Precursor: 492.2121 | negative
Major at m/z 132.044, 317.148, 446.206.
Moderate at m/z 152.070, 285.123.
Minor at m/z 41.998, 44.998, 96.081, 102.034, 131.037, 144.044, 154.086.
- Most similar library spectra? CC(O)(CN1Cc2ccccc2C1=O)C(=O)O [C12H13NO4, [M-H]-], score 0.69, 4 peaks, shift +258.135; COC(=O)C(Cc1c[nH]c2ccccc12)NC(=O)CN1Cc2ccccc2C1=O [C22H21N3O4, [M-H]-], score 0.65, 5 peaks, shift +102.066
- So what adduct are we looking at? [M+HCOO]-
- Which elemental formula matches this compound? C26H29N3O4
- Do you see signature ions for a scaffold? 41.998 = cyanate
- Identify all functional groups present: ester; amide; lactam; methoxy; benzene ring; indole
- Write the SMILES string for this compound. N(C(=O)C(CC(C)C)N1Cc2ccccc2C1=O)C(Cc1c[nH]c2ccccc12)C(=O)OC
- What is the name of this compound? EiM08-03966
- Instrument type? Orbitrap ID-X
- Collision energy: stepped or merged NCE 15/20/60
